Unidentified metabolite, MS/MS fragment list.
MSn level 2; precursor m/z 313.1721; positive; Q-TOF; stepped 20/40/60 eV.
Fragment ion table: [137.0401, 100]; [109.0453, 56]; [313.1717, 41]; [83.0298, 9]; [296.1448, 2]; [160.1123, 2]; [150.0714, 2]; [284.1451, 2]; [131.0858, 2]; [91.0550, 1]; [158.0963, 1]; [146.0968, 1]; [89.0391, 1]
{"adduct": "[M+H]+", "formula": "C19H21FN2O", "groups": "amide, primary amine, benzene ring, pyrrolidine, aryl fluoride", "smiles": "Cc1cc(C(=O)N2CC(CN)C(c3ccccc3)C2)ccc1F"}
